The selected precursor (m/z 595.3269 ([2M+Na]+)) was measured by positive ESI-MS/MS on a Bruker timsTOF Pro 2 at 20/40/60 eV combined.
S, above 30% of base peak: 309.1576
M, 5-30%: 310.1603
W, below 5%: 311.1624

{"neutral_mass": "286.1681", "formula": "C17H22N2O2"}
